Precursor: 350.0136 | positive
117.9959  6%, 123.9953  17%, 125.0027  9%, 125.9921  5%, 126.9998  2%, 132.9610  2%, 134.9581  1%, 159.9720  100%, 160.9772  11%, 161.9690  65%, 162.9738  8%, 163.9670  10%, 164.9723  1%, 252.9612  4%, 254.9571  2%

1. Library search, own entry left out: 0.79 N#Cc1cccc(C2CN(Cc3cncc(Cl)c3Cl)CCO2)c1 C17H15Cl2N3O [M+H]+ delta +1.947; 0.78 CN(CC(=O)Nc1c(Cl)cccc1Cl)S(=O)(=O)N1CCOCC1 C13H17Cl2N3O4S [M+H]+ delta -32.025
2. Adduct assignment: [M+H]+
3. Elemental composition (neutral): C12H13Cl2N3O3S
4. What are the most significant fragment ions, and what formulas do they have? 159.9720 C6H4Cl2N+; 123.9953 C6H3ClN+; 117.9959 C3H4NO2S+
5. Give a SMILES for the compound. Cc1noc(C)c1S(=O)(=O)N(C)Cc1ncc(Cl)cc1Cl
6. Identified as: N-[(3,5-dichloropyridin-2-yl)methyl]-N,3,5-trimethyl-1,2-oxazole-4-sulfonamide
7. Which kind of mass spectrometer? Bruker timsTOF Pro 2
8. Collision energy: 40 eV
9. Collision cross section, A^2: 171.8
